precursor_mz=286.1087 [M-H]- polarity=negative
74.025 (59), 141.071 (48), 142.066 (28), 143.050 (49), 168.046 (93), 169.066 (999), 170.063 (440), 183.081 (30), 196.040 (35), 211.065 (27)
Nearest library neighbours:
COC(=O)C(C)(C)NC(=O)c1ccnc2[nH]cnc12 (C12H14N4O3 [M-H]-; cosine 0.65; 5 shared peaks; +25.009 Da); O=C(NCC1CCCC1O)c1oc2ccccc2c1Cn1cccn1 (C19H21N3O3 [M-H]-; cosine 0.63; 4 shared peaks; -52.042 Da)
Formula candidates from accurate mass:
C16H17NO4 (+0.8 ppm), C10H23Cl2N3O2 (-2.6 ppm), C7H22N5O3PS (-7.4 ppm); 29 CHNOPSFCl formulas within 10 ppm
From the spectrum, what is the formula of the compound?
C16H17NO4
Propose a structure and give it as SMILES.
COc1ccc2cc(C(C)C(=O)NCC(=O)O)ccc2c1
Which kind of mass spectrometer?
Bruker timsTOF Pro 2
CE:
60 eV
CCS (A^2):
181.9
